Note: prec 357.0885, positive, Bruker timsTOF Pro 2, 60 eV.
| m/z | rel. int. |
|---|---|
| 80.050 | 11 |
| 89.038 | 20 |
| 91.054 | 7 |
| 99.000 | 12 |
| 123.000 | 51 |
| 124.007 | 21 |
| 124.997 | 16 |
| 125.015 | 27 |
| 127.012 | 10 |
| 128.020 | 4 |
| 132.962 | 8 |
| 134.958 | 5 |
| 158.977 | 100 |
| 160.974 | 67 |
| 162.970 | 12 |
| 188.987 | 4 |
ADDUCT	[M+H]+
PRECURSOR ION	C15H19Cl2N4O2+
FRAGMENTS	158.977 C7H5Cl2+; 125.015 C7H6Cl+; 124.007 C7H5Cl+; 123.000 C7H4Cl+; 80.050 C5H6N+
DIAGNOSTIC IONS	125.015 = chlorobenzyl, 91.054 = benzyl/tropylium
FORMULA	C15H18Cl2N4O2
SMILES	n1n[nH]cc1C1CN(Cc2cc(Cl)cc(Cl)c2OC)CC1OC
